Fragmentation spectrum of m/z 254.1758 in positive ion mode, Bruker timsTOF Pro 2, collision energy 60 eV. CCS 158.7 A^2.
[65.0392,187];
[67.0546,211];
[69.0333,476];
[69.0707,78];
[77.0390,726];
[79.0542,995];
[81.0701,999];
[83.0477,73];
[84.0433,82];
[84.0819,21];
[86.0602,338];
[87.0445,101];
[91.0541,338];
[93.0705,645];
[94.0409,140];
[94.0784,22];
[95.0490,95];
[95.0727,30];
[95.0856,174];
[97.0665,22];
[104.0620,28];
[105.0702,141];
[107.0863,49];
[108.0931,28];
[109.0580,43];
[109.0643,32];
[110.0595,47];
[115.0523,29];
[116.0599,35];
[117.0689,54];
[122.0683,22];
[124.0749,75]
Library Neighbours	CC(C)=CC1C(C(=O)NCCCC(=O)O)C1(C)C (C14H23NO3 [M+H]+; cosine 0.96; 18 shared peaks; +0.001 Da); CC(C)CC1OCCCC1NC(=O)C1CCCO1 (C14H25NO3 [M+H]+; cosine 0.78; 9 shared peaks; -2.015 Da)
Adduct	[M+H-H2O]+
Neutral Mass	271.1784
Candidate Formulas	C14H25NO4 (+2.7 ppm), C12H22FN5O (-6.5 ppm), C15H26FNS (+7.7 ppm); 6 CHNOPSFCl formulas within 10 ppm
Formula	C14H25NO4
Fragments	93.0705 C7H9+; 86.0602 C4H8NO+; 81.0701 C6H9+; 79.0542 C6H7+; 77.0390 C6H5+; 69.0333 C4H5O+; 67.0546 C5H7+; 65.0392 C5H5+
Groups	carboxylic acid; amide
Smiles	C(OC1CCCCC1)C(=O)NC(C(=O)O)C(C)CC
